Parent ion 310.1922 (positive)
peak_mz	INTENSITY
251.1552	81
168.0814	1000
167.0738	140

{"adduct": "[M+H]+", "formula": "C19H23N3O", "rdbe": "10", "groups": "amide; tertiary amine; benzene ring; pyridine; piperidine", "smiles": "CNC(=O)C1CCCCN1Cc1cccc(-c2ccccn2)c1", "instrument": "Bruker timsTOF Pro 2", "collision_energy": "40 eV", "ccs": "170.0"}
